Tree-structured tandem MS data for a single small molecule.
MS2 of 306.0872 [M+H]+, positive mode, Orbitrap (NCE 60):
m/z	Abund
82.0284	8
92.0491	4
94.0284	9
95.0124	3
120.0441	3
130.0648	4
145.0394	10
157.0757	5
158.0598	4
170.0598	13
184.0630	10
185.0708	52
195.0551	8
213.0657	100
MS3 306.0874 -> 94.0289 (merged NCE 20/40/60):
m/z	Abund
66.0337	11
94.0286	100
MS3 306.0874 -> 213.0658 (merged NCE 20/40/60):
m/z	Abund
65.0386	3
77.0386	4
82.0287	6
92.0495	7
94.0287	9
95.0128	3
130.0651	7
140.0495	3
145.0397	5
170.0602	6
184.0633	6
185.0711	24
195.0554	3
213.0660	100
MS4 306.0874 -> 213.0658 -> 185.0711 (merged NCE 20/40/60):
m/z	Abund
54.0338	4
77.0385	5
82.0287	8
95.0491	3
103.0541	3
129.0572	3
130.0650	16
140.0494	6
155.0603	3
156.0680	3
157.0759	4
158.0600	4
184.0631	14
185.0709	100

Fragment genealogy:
C17H12N3O3+ -(C12H8N2O2)-> C5H4NO+
C17H12N3O3+ -(C5H3NO)-> C12H9N2O2+ -(CO)-> C11H9N2O+
Formula: C17H11N3O3
Smiles: O=c1c2ccccc2nc(-c2ccco2)n1N=Cc1ccco1
